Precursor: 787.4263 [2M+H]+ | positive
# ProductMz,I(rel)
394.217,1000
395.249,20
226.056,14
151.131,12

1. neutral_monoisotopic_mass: 393.2086
2. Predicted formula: C20H31N3O3S
3. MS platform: Bruker timsTOF Pro 2
4. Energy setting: stepped 20/40/60 eV
5. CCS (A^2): 288.1
